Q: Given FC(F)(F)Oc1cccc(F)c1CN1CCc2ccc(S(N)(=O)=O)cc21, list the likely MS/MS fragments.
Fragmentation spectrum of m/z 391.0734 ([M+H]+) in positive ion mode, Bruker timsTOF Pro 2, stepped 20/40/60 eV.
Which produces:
strong (>30%): 117.058 127.036 193.028 198.047 311.094 391.074
medium (5-30%): 118.066 197.039
CCS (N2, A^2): 177.3
